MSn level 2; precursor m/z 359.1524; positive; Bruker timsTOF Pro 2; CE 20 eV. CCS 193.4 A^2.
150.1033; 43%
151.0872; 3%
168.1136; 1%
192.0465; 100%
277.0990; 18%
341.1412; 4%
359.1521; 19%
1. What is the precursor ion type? [M+H]+
2. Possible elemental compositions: C18H19FN4O3 (+2.8 ppm), C15H24Cl2N6 (+3.3 ppm), C21H18N4O2 (+6.0 ppm); 76 CHNOPSFCl formulas within 10 ppm
3. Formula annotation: C18H19FN4O3
4. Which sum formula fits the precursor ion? C18H20FN4O3+
5. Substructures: amide, lactam, benzene ring, pyrazole, aryl fluoride
6. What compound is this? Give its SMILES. Cn1cc(C2OCCC2NC(=O)c2cc3c(cc2F)NC(=O)CC3)cn1
7. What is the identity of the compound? 7-fluoro-N-[(2R,3S)-2-(1-methyl-1H-pyrazol-4-yl)oxolan-3-yl]-2-oxo-1,2,3,4-tetrahydroquinoline-6-carboxamide
